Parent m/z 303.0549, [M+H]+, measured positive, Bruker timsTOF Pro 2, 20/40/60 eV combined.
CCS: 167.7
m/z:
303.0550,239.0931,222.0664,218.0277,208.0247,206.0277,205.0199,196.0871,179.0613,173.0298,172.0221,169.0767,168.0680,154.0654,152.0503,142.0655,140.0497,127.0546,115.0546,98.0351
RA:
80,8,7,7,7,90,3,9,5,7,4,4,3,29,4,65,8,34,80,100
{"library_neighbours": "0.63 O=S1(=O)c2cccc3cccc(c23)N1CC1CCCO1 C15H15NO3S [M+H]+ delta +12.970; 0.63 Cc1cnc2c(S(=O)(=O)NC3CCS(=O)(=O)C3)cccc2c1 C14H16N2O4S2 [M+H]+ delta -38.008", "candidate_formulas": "C13H10N4O3S (+0.9 ppm), C11H12F2N4S2 (+1.6 ppm), C10H17ClF2N2S2 (-4.5 ppm), C15H8F2N2O3 (-8.9 ppm); 65 CHNOPSFCl formulas within 10 ppm", "formula": "C13H10N4O3S", "smiles": "O=c1nc(CN2c3cccc4cccc(c34)S2(=O)=O)[nH][nH]1"}
